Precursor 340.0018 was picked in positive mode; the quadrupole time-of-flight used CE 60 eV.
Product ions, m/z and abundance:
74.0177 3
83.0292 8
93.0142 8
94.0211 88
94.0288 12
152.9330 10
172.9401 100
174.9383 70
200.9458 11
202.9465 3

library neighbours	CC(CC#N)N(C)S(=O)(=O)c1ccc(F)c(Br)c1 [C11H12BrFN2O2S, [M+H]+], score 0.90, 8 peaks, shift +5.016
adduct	[M+H]+
neutral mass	338.9940
formula	C11H15BrFNO3S
fragments	172.9401 C6H3BrF+; 152.9330 C6H2Br+; 94.0211 C6H3F+; 93.0142 C6H2F+
groups	alcohol, sulfonamide, benzene ring, aryl fluoride, aryl bromide
smiles	CC(C)C(CO)NS(=O)(=O)c1cc(Br)ccc1F
